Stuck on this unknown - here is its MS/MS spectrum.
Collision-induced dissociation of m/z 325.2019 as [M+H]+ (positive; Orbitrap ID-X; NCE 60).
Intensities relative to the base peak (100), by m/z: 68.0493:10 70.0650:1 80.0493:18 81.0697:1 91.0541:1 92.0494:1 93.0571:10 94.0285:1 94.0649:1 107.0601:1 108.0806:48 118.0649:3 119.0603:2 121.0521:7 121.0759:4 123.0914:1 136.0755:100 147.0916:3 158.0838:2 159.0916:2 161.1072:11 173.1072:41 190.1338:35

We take [M+H]+, so the intact neutral weighs 325.2019 - 1.0073 = 324.1946 Da.
Formula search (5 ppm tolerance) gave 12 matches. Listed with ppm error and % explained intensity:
C19H24N4O -1.2 ppm, 100%
C12H21FN10 +3.6 ppm, 64%
C16H25FN4O2 -4.7 ppm, 100%
Coverage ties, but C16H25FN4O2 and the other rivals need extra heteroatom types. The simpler C19H24N4O is right (-1.2 ppm; RDBE 10).
Fragments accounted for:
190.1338 C11H16N3+, loss of C8H9NO
173.1072 C11H13N2+, loss of C8H12N2O
136.0755 C8H10NO+, loss of C11H15N3
108.0806 C7H10N+, loss of C12H15N3O
80.0493 C5H6N+, loss of C14H19N3O
Taken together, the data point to CC(C)c1[nH]ccc1C(=O)N1Cc2ncccc2N2CCCC2C1 (C19H24N4O).
